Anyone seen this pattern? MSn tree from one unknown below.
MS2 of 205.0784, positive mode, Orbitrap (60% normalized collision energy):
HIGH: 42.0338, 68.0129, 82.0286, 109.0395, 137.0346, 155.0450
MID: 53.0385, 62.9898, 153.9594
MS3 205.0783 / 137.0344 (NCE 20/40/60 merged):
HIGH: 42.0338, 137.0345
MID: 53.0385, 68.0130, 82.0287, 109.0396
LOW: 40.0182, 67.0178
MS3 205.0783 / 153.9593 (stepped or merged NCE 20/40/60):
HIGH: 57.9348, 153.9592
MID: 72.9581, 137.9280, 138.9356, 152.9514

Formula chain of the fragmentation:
C8H11F2N2O2+, minus C2H6F2 gives C6H5N2O2+
Ion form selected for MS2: [M+H]+
Which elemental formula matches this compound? C8H10F2N2O2
Elucidated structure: CCn1nc(C)c(C(=O)O)c1C(F)F
